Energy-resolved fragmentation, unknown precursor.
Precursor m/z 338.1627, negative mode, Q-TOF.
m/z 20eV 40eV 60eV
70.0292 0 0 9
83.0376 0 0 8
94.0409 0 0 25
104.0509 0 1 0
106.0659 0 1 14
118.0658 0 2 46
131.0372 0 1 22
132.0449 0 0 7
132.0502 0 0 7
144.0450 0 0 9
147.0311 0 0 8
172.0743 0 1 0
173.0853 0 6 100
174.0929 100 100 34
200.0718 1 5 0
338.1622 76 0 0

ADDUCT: [M-H]-
FRAGMENTS: 174.0929 C11H12NO-, 131.0372 C6H3N4-, 118.0658 C8H8N-, 106.0659 C7H8N-, 94.0409 C4H4N3-
FORMULA: C18H21N5O2
NAME: N-[4-({[4-(dimethylamino)pyrimidin-5-yl]carbamoyl}methyl)phenyl]cyclopropanecarboxamide
SMILES: CN(C)c1ncncc1NC(=O)Cc1ccc(NC(=O)C2CC2)cc1
